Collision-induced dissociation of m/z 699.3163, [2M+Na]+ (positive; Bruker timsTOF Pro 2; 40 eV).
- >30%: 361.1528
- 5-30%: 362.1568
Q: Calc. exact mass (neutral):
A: 338.1630
Q: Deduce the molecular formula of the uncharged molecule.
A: C20H22N2O3
Q: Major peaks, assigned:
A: 361.1528 C20H22N2NaO3+
